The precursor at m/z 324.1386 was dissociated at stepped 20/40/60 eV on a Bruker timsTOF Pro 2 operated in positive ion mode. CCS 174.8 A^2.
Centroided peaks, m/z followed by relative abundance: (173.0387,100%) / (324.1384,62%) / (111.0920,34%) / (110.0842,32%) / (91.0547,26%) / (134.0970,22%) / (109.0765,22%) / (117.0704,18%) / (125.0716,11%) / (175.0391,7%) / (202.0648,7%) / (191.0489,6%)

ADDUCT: [M+H]+
FORMULA: C15H21N3O3S
SMILES: N(CC(O)Cc1ccccc1)S(=O)(=O)c1c(C)nn(C)c1C
